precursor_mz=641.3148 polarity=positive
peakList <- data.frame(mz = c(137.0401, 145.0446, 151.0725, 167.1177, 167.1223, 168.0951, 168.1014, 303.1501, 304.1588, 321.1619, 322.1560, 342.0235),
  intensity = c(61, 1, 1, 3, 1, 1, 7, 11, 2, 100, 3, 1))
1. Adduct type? [2M+H]+
2. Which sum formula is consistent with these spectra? C17H21FN2O3
3. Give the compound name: 3-fluoro-2-methyl-N-[6-oxo-2-(oxolan-2-yl)piperidin-3-yl]benzamide
4. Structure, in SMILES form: Cc1c(F)cccc1C(=O)NC1CCC(=O)NC1C1CCCO1
5. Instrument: Bruker timsTOF Pro 2
6. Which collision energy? 40 eV
7. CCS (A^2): 248.8
